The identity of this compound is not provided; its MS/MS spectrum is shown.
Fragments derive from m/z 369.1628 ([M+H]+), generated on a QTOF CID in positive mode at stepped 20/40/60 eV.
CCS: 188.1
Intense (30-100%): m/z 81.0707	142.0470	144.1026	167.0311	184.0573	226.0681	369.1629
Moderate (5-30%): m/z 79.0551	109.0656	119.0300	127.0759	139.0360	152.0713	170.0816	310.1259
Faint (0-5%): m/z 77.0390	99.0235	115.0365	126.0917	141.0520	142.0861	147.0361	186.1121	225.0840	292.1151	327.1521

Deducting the [M+H]+ adduct from the precursor gives 369.1628 - 1.0073 = 368.1555 Da.
Within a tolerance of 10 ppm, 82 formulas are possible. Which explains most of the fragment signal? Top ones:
C13H20N8O5 -0.4 ppm, 74%
C13H28N4O4S2 +0.9 ppm, 85%
C18H22F2N2O4 +2.1 ppm, 89%
C12H23F2N6O3P +4.9 ppm, 63%
Fragment-based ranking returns C18H22F2N2O4; error = +2.1 ppm, RDBE = 8.
Can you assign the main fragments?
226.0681 C11H10F2NO2+, loss of C7H13NO2
184.0573 C9H8F2NO+, loss of C9H15NO3
167.0311 C9H5F2O+, loss of C9H18N2O3
144.1026 C7H14NO2+, loss of C11H9F2NO2
142.0470 C7H6F2N+, loss of C11H17NO4
127.0759 C7H11O2+, loss of C11H12F2N2O2
81.0707 C6H9+, loss of C12H14F2N2O4
Structural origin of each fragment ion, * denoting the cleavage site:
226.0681 *C(=O)CC(NC(C)=O)c1ccc(F)cc1F
184.0573 *C(NC(C)=O)c1ccc(F)cc1F
167.0311 *C(=O)CC(*)c1ccc(F)cc1F
144.1026 *NC1CCC(C(=O)O)CC1
Output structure CC(=O)NC(CC(=O)NC1CCC(C(=O)O)CC1)c1ccc(F)cc1F, formula C18H22F2N2O4.
